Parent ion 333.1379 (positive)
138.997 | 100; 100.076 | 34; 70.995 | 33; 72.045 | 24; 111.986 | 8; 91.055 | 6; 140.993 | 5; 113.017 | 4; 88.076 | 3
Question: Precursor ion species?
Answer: [M+H]+
Question: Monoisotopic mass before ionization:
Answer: 332.1307
Question: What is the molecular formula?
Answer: C16H20N4O2S
Question: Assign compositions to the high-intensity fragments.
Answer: 138.997 C5H3N2OS+; 111.986 C4H2NOS+; 100.076 C5H10NO+; 91.055 C7H7+; 72.045 C3H6NO+
Question: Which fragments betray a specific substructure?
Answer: 91.055 = benzyl/tropylium
Question: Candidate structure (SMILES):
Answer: CN(C)C(=O)CCNC(=O)Nc1nc(Cc2ccccc2)cs1
Question: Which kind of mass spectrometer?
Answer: Bruker timsTOF Pro 2
Question: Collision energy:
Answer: 60 eV
Question: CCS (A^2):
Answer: 179.9
